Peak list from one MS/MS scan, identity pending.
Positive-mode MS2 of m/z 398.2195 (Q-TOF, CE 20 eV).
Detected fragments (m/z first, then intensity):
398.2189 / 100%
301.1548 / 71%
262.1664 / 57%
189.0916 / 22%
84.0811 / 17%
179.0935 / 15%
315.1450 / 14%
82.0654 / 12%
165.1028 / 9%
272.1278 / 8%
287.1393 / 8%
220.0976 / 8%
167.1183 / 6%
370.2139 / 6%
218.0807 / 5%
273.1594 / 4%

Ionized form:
[M+H]+
Molecular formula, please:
C21H27N5O3
Q: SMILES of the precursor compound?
C1CNCCC1n1nnc(C(=O)N2CCCC2c2ccc3c(c2)OCCO3)c1C
